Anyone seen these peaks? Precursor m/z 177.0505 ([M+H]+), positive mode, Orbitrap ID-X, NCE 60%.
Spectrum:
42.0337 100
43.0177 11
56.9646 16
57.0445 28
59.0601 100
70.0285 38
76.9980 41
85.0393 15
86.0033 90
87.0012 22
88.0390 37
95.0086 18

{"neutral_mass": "176.0433", "precursor_ion": "C5H9N2O5+", "fragments": "70.0285 C3H4NO+; 59.0601 C2H7N2+; 42.0337 C2H4N+", "formula": "C5H8N2O5", "rdbe": "3", "class": "Amino acids, peptides, and analogues", "np_class": "Amino acids and Peptides / Small peptides / Aminoacids", "groups": "carboxylic acid, amide, primary amine", "name": "Dencichin", "smiles": "NC(CNC(=O)C(=O)O)C(=O)O", "main_family": "Fabaceae"}
